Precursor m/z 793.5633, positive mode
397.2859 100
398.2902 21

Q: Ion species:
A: [2M+H]+
Q: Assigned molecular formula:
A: C25H36N2O2
Q: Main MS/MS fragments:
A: 397.2859 C25H37N2O2+
Q: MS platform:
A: Bruker timsTOF Pro 2
Q: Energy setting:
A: stepped 20/40/60 eV
Q: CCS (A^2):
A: 289.4
